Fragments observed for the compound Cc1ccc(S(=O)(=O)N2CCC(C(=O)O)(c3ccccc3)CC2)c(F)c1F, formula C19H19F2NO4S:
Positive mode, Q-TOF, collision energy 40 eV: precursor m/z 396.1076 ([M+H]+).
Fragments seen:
+++ (30-100%): 131.0860 [C10H11+] / 190.9977 [C7H5F2O2S+] | ++ (5-30%): 91.0549 / 127.0359 [C7H5F2+] / 143.0307 / 155.0420 / 158.0969 [C11H12N+] / 246.0401 [C10H10F2NO2S+]
